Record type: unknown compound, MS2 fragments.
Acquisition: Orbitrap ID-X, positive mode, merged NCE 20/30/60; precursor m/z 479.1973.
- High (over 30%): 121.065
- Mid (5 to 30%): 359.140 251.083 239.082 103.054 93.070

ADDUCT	[M+H]+
PRECURSOR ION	C30H27N2O4+
FRAGMENTS	251.083 C15H11N2O2+, 239.082 C14H11N2O2+, 121.065 C8H9O+, 103.054 C8H7+, 93.070 C7H9+
FORMULA	C30H26N2O4
CLASS	Anthraquinones
SMILES	O=C1c2ccccc2C(=O)c2c(NCCc3ccc(O)cc3)ccc(NCCc3ccc(O)cc3)c21
